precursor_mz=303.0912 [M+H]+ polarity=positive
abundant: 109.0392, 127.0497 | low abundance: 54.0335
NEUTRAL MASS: 302.0837
FORMULA: C14H14N4O2S
PRECURSOR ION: C14H15N4O2S+
RDBE: 10
GROUPS: amide; methoxy; benzene ring; pyrazole; thiazole
SMILES: c12nc(NC(=O)c3ccn(C)n3)sc1c(C)ccc2OC
INSTRUMENT: Orbitrap ID-X
COLLISION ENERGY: NCE 60
